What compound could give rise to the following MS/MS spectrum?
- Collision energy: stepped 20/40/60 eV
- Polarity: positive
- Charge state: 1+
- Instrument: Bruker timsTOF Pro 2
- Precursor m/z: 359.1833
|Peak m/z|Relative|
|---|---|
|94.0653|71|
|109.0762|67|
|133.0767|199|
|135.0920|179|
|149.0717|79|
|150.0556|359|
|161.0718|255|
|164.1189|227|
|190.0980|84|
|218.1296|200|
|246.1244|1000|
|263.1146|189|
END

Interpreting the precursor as [M+H]+ gives M = 359.1833 - 1.0073, i.e. 358.1760 Da.
Filtering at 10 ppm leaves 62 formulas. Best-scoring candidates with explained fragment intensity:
C17H22N6O3 +1.9 ppm, 100%
C15H24F2N6S +2.5 ppm, 76%
C17H30N2O2S2 +3.2 ppm, 81%
C12H23ClN10O +4.3 ppm, 100%
C11H23N10O2P +4.8 ppm, 100%
Equal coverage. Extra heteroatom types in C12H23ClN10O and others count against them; C17H22N6O3 stands (+1.9 ppm, RDBE 10).
Annotated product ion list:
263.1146 C12H15N4O3+, loss of C5H8N2
246.1244 C13H16N3O2+, loss of C4H7N3O
218.1296 C12H16N3O+, loss of C5H7N3O2
164.1189 C9H14N3+, loss of C8H9N3O3
161.0718 C9H9N2O+, loss of C8H14N4O2
150.0556 C8H8NO2+, loss of C9H15N5O
133.0767 C8H9N2+, loss of C9H14N4O3
Product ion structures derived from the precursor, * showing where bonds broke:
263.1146 *C1C(C(=O)N(C)Cc2ncon2)CC(=O)N1C1CC1
246.1244 *C(=O)C1CC(=O)N(C2CC2)C1c1cnn(C)c1C
218.1296 *C1CC(=O)N(C2CC2)C1c1cnn(C)c1C
164.1189 *C(c1cnn(C)c1C)N(*)C1CC1
The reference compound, Cc1c(C2C(C(=O)N(C)Cc3ncon3)CC(=O)N2C2CC2)cnn1C, has the formula C17H22N6O3.
This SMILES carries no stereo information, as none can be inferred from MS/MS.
